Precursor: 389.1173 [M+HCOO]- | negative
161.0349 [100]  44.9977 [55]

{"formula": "C18H20N2O3S", "precursor_ion": "C19H21N2O5S-", "fragments": "161.0349 C8H5N2O2-", "groups": "amide, lactam, benzene ring, thiophene", "smiles": "CN1C(=O)C(C)(C)COc2ccc(NC(=O)Cc3cccs3)cc21", "instrument": "Orbitrap ID-X", "collision_energy": "60% (normalized)"}
